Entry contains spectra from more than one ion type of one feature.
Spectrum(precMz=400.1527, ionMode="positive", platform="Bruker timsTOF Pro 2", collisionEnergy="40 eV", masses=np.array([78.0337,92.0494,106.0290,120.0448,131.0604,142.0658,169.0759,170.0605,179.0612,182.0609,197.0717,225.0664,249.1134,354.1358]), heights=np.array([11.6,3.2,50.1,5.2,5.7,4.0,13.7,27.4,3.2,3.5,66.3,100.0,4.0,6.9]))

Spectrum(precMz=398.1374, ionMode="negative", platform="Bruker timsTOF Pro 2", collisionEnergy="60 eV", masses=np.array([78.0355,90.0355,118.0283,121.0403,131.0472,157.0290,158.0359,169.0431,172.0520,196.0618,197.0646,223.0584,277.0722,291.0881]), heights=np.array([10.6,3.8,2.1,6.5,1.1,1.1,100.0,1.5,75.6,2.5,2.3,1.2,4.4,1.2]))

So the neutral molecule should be 399.1454 from 400.1527 as [M+H]+, 399.1447 from 398.1374 as [M-H]-.
Identify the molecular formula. C21H17N7O2
Base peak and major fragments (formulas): from the [M+H]+ precursor, 225.0664 C13H9N2O2+; 197.0717 C12H9N2O+; 169.0759 C11H9N2+; 106.0290 C6H4NO+; 78.0337 C5H4N+
Known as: N-(3-{[3-(5-methyl-1H-1,2,3,4-tetrazol-1-yl)phenyl]carbamoyl}phenyl)pyridine-3-carboxamide
Give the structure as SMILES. Cc1nnnn1-c1cccc(NC(=O)c2cccc(NC(=O)c3cccnc3)c2)c1
